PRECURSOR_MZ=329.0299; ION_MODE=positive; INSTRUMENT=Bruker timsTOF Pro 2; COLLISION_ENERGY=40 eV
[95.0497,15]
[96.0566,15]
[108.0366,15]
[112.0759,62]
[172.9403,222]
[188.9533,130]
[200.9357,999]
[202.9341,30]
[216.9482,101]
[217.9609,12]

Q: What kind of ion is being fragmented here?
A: [M+H]+
Q: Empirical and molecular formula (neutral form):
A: C13H14BrFN2O2
Q: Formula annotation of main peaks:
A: 200.9357 C7H3BrFO+; 172.9403 C6H3BrF+; 112.0759 C6H10NO+
Q: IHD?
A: 7
Q: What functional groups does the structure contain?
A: amide, lactam, benzene ring, aryl fluoride, aryl bromide
Q: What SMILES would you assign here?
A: CC1(CNC(=O)c2cc(F)cc(Br)c2)CCC(=O)N1
